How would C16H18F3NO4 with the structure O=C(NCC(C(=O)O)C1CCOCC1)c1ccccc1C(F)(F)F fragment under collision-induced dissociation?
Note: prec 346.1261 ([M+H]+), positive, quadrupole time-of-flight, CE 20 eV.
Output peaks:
> 30 %: 328.116 [C16H17F3NO3+], 139.076, 95.050. 5–30 %: 190.048 [C8H7F3NO+], 173.022 [C8H4F3O+], 95.086 [C7H11+]. ≤ 5 %: 310.106 [C16H15F3NO2+], 300.122 [C15H17F3NO2+].
